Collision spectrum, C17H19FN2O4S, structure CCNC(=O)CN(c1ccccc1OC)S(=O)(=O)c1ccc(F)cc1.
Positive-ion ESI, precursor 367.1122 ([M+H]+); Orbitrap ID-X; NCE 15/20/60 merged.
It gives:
major | 136.075, 208.121
moderate | 121.052
minor | 120.044
